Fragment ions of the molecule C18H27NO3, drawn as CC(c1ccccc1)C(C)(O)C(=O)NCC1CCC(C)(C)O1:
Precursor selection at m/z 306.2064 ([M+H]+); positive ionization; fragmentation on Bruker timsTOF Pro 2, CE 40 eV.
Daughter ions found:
m/z|Intensität|Zuordnung
67.055|9|C5H7+
91.055|40|C7H7+
93.070|9|C7H9+
95.086|100|C7H11+
112.113|12|C7H14N+
130.123|19|C7H16NO+
131.086|35|C10H11+
149.096|48|C10H13O+
